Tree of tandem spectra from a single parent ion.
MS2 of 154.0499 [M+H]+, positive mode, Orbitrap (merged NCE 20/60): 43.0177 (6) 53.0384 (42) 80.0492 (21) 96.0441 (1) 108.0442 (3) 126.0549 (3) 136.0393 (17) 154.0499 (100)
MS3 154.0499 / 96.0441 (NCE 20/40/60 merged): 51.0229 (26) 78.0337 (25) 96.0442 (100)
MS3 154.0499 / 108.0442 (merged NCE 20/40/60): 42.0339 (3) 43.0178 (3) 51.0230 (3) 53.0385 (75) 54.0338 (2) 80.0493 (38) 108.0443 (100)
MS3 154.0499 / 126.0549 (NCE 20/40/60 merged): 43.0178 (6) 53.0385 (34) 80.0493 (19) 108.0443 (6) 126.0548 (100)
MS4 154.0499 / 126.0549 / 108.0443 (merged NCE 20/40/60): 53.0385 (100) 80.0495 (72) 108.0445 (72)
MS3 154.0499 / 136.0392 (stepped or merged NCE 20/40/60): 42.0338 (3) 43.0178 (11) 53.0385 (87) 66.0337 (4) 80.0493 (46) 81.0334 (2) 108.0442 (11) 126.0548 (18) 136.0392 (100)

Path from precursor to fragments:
C7H8NO3+, minus C2H2O2 gives C5H6NO+
C7H8NO3+, minus CH2O2 gives C6H6NO+
C7H8NO3+, minus CO gives C6H8NO2+, minus H2O gives C6H6NO+
C7H8NO3+, minus H2O gives C7H6NO2+
- what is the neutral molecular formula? C7H7NO3
- Structure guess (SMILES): c1(C)ccc(C(=O)O)c(=O)[nH]1
- Title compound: 2-Hydroxy-6-methylnicotinic acid
